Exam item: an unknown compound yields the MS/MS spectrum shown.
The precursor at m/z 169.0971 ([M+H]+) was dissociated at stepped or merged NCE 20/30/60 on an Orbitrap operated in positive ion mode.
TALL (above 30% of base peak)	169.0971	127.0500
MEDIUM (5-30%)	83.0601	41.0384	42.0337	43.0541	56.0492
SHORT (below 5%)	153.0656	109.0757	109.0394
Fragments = 153.0656 C7H9N2O2+, 127.0500 C5H7N2O2+, 83.0601 C4H7N2+, 43.0541 C3H7+, 41.0384 C3H5+
Neutral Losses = C3H6 (propene) to 127.0500
Formula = C8H12N2O2
Rdbe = 4
Smiles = CC(C)c1cc(C(=O)O)n(C)n1
